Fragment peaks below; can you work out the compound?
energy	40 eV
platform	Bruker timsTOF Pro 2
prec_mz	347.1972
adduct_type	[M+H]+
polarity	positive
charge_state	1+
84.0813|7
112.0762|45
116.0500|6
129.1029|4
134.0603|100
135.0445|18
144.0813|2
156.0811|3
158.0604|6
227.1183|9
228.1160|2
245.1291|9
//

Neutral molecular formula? C19H26N2O4. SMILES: CC1NC(=O)CCC1NC(=O)c1ccccc1COC1CCOCC1.
